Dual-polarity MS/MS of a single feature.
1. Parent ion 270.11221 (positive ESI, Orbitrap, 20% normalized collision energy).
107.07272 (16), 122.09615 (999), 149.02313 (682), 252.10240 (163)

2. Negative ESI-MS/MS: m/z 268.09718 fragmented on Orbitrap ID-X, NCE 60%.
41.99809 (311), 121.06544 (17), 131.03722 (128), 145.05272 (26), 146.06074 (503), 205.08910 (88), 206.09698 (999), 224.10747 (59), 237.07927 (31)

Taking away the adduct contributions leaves 269.1049 from 270.11221 as [M+H]+; 269.1045 from 268.09718 as [M-H]-.
Determine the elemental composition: C16H15NO3. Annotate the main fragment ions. from the [M+H]+ precursor, 252.10240 C16H14NO2+, 149.02313 C8H5O3+, 122.09615 C8H12N+. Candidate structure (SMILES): c1ccc(C(=O)Nc2c(C)cccc2C)c(C(=O)O)c1. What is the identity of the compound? Ftaxilide.
